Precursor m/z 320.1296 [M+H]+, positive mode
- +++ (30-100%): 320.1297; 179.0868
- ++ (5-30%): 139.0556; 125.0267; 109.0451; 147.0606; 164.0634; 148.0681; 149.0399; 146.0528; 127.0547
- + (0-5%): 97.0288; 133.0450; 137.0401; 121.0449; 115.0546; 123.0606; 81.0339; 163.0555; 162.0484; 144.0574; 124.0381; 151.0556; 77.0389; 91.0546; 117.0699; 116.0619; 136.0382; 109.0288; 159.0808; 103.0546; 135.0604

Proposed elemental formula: C17H18FNO4. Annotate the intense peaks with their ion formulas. 179.0868 C11H12FO+, 164.0634 C10H9FO+, 147.0606 C10H8F+, 139.0556 C8H8FO+, 109.0451 C7H6F+. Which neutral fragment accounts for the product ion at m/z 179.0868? C6H7NO3. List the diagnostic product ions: 109.0451 = fluorobenzyl. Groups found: carboxylic acid; methoxy; tertiary amine; benzene ring; pyrrolidine; furan; aryl fluoride. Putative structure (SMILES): COc1ccc(C2CCCN2Cc2ccoc2C(=O)O)cc1F. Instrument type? Bruker timsTOF Pro 2. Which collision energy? 20/40/60 eV combined. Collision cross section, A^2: 169.0.
